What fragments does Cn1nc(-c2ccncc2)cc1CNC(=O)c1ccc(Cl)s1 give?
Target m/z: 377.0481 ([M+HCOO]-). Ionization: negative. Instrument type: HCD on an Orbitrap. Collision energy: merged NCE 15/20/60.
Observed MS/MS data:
dominant (over 30%)	116.956 [C4H2ClS-], 331.042 [C15H12ClN4OS-]
intermediate (5 to 30%)	54.034, 80.980 [C4HS-], 158.072 [C9H8N3-]
minor (up to 5%)	126.011, 213.077 [C11H9N4O-]
